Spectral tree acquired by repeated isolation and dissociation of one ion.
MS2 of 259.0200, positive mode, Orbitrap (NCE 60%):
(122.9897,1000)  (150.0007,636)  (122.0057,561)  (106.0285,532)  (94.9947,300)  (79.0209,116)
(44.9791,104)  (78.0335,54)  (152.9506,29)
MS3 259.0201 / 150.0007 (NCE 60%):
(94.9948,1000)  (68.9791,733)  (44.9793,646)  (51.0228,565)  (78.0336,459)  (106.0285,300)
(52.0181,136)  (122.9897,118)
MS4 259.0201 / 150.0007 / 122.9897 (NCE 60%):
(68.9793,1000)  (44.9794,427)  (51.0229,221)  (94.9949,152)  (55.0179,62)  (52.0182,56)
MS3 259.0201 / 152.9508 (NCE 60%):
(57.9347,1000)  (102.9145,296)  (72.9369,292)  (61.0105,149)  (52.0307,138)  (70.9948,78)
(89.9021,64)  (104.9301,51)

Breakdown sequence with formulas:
C9H11N2O3S2+, minus C2H7NO2S gives C7H4NOS+, minus CHN gives C6H3OS+
{"adduct": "[M+H]+", "formula": "C9H10N2O3S2", "name": "ethoxzolamide", "smiles": "CCOc1ccc2nc(S(N)(=O)=O)sc2c1"}
